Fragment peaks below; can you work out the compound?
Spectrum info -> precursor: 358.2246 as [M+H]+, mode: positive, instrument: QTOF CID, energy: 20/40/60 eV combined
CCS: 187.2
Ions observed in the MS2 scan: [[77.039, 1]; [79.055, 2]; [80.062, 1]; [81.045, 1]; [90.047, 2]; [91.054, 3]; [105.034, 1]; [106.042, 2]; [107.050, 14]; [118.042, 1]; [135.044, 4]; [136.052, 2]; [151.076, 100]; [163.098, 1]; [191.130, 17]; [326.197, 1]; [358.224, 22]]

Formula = C19H27N5O2
Smiles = C1CCN(c2cc(NC)ncn2)C1CNCc1ccc(OC)c(OC)c1
